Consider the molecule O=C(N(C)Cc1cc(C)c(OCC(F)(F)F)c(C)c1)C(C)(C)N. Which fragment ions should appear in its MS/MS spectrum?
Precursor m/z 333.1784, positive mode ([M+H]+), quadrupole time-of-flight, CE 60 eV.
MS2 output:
above 30% of base peak at m/z 91.0547 [C7H7+],106.0782 [C8H10+],134.0729 [C9H10O+].
5-30% at m/z 105.0703 [C8H9+],115.0544 [C9H7+],133.0651 [C9H9O+],217.0839 [C11H12F3O+].
below 5% at m/z 77.0392,78.0468,79.0549,119.0495 [C8H7O+],119.0864.
Ion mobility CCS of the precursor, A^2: 182.1
